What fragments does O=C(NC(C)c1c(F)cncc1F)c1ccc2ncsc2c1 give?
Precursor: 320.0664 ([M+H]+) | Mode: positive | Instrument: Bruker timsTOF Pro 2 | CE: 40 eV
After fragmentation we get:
Intense, > 30 % at m/z 116.0310 162.0015.
Moderate, 5–30 % at m/z 112.0558 120.0448 134.0064 140.0513 205.0435 280.0542.
Ion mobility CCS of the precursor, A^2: 177.0
